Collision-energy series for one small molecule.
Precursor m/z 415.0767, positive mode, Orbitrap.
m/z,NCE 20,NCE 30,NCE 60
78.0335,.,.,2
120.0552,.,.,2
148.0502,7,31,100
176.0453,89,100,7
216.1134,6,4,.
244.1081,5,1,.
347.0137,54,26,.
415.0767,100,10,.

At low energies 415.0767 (C19H20BrN4O2+) dominates the spectrum; 148.0502 (C7H6N3O+) does so at high energies.
Adduct	[M+H]+
Formula	C19H19BrN4O2
Smiles	O=C(Cn1c(=O)n(C2CCCC2)c2ncccc21)Nc1ccc(Br)cc1
Name	N-(4-BROMOPHENYL)-2-{3-CYCLOPENTYL-2-OXO-1H,2H,3H-IMIDAZO[4,5-B]PYRIDIN-1-YL}ACETAMIDE
